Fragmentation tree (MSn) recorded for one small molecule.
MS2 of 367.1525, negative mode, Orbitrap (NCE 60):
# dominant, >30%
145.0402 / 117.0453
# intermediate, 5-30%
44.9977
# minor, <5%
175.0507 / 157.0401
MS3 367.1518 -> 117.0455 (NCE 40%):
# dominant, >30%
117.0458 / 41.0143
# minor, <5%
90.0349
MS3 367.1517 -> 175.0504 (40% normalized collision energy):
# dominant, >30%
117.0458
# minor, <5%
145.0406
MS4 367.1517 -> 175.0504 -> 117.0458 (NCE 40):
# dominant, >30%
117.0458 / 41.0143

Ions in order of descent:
C18H19N6O3- -(C11H14N4O3)-> C7H5N2-
C18H19N6O3- -(C9H12N4O)-> C9H7N2O2- -(C2H2O2)-> C7H5N2-
ADDUCT: [M-H]-
FORMULA: C18H20N6O3
SMILES: C(O)(c1nc2ccccc2[nH]1)C(O)C(=O)N1CCN(c2ncccn2)CC1
